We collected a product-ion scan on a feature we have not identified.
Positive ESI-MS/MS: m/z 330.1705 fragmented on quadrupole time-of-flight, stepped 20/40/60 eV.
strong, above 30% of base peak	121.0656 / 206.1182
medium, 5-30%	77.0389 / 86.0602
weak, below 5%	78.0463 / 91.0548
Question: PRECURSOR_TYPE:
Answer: [M+H]+
Question: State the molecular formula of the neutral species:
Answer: C19H23NO4
Question: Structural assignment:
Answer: COc1ccc(CCC(=O)N2CCOCC2c2ccc(C)o2)cc1
